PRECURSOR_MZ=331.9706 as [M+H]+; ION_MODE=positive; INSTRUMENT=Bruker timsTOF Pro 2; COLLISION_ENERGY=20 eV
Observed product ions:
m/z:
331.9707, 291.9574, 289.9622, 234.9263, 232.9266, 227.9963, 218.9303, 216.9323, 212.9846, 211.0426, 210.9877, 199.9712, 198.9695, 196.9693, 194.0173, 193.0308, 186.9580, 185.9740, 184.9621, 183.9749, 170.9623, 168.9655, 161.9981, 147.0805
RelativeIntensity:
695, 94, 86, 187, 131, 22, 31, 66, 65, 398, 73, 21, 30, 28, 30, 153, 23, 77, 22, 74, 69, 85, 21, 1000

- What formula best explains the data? C10H10BrN3O3S
- Suggested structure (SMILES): Cc1nc(NS(=O)(=O)c2ccc(C)c(Br)c2)no1
